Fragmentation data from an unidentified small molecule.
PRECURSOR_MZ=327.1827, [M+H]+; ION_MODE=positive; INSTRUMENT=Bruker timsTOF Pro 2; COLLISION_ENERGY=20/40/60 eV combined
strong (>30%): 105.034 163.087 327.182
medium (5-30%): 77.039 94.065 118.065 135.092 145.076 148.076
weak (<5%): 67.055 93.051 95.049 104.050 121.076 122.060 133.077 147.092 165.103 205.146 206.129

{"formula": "C18H22N4O2", "smiles": "C(=O)(NCCNC(=O)c1ccccc1)c1cnc(C)nc1C(C)C"}
